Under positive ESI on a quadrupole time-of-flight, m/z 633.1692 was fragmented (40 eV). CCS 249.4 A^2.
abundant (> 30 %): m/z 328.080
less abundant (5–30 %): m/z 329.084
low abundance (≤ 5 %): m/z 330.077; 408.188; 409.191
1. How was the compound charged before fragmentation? [2M+Na]+
2. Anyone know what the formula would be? C13H17F2NO3S
